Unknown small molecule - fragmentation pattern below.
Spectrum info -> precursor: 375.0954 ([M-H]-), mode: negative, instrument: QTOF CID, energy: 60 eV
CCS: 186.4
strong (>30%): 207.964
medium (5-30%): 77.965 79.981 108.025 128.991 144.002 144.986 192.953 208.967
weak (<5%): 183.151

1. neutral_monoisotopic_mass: 376.1024
2. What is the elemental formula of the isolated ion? C16H21ClFN2O3S-
3. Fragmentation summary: 207.964 C6H4ClFNO2S-, 192.953 C6H3ClFO2S-, 128.991 C6H3ClF-, 79.981 H2NO2S-, 77.965 NO2S-
4. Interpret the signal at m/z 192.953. C6H3ClFO2S-
5. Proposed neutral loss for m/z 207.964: C10H17NO
6. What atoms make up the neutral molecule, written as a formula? C16H22ClFN2O3S
7. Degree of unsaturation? 6
8. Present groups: amide; sulfonamide; benzene ring; aryl fluoride; aryl chloride
9. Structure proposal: CC(C)(NS(=O)(=O)c1ccc(F)c(Cl)c1)C(=O)NCC1CCCC1
